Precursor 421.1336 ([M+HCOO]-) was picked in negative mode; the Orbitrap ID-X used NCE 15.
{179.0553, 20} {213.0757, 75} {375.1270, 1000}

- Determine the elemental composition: C16H24O10
- Best-matching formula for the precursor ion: C17H25O12-
- Peak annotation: 375.1270 C16H23O10-, 213.0757 C10H13O5-
- Losses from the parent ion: CH2O2 (formic acid from the adduct) to 375.1270
- Count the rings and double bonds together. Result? 5
- Superclass/class: Terpene glycosides
- Which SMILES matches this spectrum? CC1C(O)CC2C(C(=O)O)=COC(OC3OC(CO)C(O)C(O)C3O)C21
- Name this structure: Loganic acid
- Taxonomic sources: Strychnos lucida, Strychnos nux-vomica, Strychnos axillaris, Cistanche tubulosa, among others
